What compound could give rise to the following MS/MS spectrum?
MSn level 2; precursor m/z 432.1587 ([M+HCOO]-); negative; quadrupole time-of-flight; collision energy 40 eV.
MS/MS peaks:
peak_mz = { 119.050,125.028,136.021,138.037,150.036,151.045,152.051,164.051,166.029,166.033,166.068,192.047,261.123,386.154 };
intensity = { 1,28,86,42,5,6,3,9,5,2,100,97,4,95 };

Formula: C20H22FN3O4
Which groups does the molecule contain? amide, aniline nitrogen, benzene ring, piperidine, furan, aryl fluoride
Enter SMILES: O=C(CN1CCOc2cc(F)ccc21)NC1CCN(C(=O)c2ccco2)CC1
